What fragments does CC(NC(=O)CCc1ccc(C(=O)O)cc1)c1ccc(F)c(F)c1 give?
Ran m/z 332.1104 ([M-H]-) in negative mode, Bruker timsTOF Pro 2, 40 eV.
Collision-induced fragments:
major, >30%: 113.0205 [C6H3F2-] 139.0359 [C8H5F2-]
moderate, 5-30%: 93.0136 [C6H2F-] 119.0295 [C8H4F-] 148.0765 [C9H10NO-] 167.0197 [C8H3F2NO-] 174.0926 [C11H12NO-] 288.1221 [C17H16F2NO-]
Collision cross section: 188.4
